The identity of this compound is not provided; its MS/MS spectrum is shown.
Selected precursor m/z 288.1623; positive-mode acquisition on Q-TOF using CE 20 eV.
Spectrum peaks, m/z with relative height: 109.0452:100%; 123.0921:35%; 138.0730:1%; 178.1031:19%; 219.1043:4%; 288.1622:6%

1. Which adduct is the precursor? [M+H]+
2. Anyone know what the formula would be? C15H18FN5
3. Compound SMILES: Fc1ccc(CN(Cc2nnnn2C2CC2)C2CC2)cc1
